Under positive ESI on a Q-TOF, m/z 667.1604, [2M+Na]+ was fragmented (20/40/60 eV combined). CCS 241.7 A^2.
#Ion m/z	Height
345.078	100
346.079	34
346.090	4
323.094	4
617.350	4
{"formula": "C17H11FN4O2", "rdbe": "14"}
